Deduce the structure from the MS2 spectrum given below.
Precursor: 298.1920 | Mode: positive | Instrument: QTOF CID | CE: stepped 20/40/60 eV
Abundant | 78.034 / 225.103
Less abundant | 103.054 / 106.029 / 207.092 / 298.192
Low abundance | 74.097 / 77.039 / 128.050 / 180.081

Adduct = [M+H]+
Formula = C18H23N3O
Smiles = CCN(CC)C(CNC(=O)c1ccccn1)c1ccccc1
